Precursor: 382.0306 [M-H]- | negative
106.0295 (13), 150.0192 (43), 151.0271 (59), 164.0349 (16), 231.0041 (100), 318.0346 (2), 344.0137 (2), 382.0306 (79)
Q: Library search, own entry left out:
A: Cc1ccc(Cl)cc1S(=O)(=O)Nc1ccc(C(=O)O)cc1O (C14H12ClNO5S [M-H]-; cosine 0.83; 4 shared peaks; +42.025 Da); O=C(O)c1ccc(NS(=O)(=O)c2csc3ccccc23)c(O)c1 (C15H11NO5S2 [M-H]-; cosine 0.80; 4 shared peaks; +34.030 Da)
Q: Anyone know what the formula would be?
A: C15H8F7NO3
Q: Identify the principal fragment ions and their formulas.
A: 231.0041 C8H2F7-, 151.0271 C7H5NO3-, 150.0192 C7H4NO3-
Q: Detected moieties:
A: carboxylic acid; phenol; aniline nitrogen; benzene ring; trifluoromethyl; aryl fluoride
Q: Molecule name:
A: Nelonemdaz
Q: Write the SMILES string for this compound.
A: c1(NCc2c(F)c(F)c(C(F)(F)F)c(F)c2F)ccc(O)c(C(=O)O)c1
Q: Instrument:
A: Orbitrap ID-X
Q: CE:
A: NCE 20%
